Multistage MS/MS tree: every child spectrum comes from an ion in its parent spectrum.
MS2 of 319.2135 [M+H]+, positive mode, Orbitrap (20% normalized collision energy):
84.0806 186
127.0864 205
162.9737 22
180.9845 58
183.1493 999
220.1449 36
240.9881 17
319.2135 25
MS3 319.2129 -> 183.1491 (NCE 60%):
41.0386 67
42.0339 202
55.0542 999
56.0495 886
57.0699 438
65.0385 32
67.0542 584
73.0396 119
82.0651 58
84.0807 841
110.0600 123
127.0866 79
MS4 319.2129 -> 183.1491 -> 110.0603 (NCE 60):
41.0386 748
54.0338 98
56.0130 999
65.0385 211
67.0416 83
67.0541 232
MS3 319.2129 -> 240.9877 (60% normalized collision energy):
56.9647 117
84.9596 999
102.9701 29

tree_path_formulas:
C17H27N4O2+ -(C7H8N2O)-> C10H19N2O+ -(C4H11N)-> C6H8NO+
{"formula": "C17H26N4O2", "smiles": "CC(C)(C)NC(=O)N1CCC(COc2ccc(C3CC3)nn2)C1"}
